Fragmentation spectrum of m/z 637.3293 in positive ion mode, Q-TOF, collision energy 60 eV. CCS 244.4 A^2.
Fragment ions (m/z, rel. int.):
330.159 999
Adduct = [2M+Na]+
Formula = C16H22FN3O2
Precursor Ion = C32H44F2N6NaO4+
Smiles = CC(C)N(C)C(=O)C1CCCN(C(=O)c2ccncc2F)C1
